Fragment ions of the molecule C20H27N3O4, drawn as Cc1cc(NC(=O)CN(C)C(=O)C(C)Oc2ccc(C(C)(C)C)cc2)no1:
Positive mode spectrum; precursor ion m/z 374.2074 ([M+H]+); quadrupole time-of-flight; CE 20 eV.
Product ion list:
125.0708(3)(C6H9N2O+) 126.0549(5)(C6H8NO2+)
127.0624(3)(C6H9NO2+) 170.0925(7)(C7H12N3O2+)
177.1277(20)(C12H17O+) 192.1024(27)(C11H14NO2+)
196.1082(7)(C9H14N3O2+) 220.0971(12)(C12H14NO3+)
220.1701(5)(C14H22NO+) 276.1599(100)(C16H22NO3+)
356.1968(4)(C20H26N3O3+) 374.2075(3)(C20H28N3O4+)
CCS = 189.9
